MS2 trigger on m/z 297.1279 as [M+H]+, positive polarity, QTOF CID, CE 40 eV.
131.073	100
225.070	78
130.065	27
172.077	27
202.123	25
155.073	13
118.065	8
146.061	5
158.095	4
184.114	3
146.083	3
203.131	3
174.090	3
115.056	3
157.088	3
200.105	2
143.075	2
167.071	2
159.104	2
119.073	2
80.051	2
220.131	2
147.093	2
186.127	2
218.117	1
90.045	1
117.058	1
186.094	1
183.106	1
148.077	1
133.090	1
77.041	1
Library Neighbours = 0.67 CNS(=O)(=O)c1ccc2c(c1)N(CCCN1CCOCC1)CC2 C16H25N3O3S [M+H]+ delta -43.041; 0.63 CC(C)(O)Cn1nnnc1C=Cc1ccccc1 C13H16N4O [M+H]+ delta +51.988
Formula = C14H20N2O3S
Precursor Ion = C14H21N2O3S+
Fragments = 225.070 C10H13N2O2S+; 202.123 C13H16NO+; 172.077 C11H10NO+; 131.073 C9H9N+; 130.065 C9H8N+
Smiles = CNS(=O)(=O)c1ccc2c(c1)N(CC1CCOC1)CC2
